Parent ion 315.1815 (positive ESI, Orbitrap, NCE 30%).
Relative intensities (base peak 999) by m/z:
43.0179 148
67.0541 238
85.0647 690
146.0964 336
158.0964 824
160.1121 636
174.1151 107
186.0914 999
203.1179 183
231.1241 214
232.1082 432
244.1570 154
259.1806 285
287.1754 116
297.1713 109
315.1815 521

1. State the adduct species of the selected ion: [M+H]+
2. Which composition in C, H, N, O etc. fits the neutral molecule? C17H22N4O2
3. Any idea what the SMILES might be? c1(C)c(C(=O)NCC2CCCO2)nnn1-c1c(C)cccc1C
